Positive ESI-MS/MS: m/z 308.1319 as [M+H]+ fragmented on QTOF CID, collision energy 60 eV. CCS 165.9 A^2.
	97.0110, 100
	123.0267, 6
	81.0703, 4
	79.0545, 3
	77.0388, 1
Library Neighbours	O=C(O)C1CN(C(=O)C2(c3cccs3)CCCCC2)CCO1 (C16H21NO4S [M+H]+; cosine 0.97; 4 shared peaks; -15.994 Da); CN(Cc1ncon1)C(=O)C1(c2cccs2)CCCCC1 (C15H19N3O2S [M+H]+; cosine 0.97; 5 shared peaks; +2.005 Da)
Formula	C16H21NO3S
Fragments	123.0267 C7H7S+; 97.0110 C5H5S+; 81.0703 C6H9+; 79.0545 C6H7+
Smiles	O=C(O)C1CCN(C(=O)C2(c3cccs3)CCCCC2)C1
